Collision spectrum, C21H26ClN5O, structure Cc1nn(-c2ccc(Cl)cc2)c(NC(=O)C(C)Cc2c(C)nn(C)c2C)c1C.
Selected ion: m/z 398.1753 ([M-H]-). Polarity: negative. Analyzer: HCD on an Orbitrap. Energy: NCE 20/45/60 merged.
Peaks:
121.041 5
126.012 4
126.995 7
136.051 17
151.007 4
175.007 3
211.075 3
220.064 32
258.080 11
260.059 7
398.175 100
